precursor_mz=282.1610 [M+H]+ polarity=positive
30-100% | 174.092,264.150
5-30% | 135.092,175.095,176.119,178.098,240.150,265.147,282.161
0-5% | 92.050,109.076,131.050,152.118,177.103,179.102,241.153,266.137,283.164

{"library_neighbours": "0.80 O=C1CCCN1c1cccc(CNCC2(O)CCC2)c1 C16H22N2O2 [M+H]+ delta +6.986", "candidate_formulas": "C17H19N3O (+3.2 ppm), C7H20FN9S (-3.3 ppm), C7H17F2N9O (+4.7 ppm), C13H25ClFNO2 (-7.3 ppm), C12H19F4N3 (+7.9 ppm); 14 CHNOPSFCl formulas within 10 ppm", "formula": "C17H19N3O", "fragments": "264.150 C17H18N3+; 240.150 C15H18N3+; 178.098 C9H12N3O+; 174.092 C11H12NO+; 135.092 C8H11N2+", "neutral_losses": "H2O (water) to 264.150", "smiles": "O=C1CC(c2ccccc2)N(Cc2ccccn2)CCN1", "instrument": "Bruker timsTOF Pro 2", "collision_energy": "20 eV"}
